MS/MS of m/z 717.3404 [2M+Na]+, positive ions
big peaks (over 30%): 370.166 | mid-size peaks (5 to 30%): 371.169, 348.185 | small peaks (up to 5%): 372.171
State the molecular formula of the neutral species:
C17H22FN5O2
Precursor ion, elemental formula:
C34H44F2N10NaO4+
Instrument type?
Bruker timsTOF Pro 2
Collision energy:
40 eV
Collision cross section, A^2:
249.6
